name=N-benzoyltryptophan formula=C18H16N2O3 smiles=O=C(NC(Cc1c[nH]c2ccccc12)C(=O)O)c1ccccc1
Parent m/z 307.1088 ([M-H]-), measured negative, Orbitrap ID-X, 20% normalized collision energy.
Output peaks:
Mz <- c(116.050, 120.045, 134.060, 160.040, 178.050, 263.118, 307.108)
height <- c(29, 113, 63, 24, 472, 251, 1000)
annotation <- c("C8H6N-", "C7H6NO-", "C8H8NO-", "C9H6NO2-", "C9H8NO3-", "C17H15N2O-", "C18H15N2O3-")
